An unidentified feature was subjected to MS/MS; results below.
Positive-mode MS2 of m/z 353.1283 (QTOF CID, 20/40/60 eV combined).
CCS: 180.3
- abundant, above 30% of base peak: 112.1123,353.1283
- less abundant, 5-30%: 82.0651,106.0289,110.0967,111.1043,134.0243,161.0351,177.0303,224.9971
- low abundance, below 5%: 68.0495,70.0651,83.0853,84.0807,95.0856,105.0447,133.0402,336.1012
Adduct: [M+H]+
Neutral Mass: 352.1205
Precursor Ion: C15H21N4O4S+
Formula: C15H20N4O4S
Smiles: S(=O)(=O)(NCCC1CCCNC1)c1ccc2[nH]c(=O)[nH]c(=O)c2c1
